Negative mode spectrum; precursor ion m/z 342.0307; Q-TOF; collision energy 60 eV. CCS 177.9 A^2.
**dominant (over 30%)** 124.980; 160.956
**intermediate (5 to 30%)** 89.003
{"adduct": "[M-H]-", "formula": "C15H15Cl2NO4", "smiles": "O=C(O)C1(C(=O)N2CCC(Oc3ccc(Cl)c(Cl)c3)C2)CC1"}
